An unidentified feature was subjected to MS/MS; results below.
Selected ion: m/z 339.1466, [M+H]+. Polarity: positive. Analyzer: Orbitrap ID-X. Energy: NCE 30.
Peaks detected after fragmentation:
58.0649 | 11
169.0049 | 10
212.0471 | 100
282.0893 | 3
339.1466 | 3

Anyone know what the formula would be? C17H23ClN2O3. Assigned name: 4-(3-chloro-4-methoxybenzoyl)-8-ethyl-1-oxa-4,8-diazaspiro[4.5]decane. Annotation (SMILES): c1c(C(=O)N2CCOC23CCN(CC)CC3)ccc(OC)c1Cl.
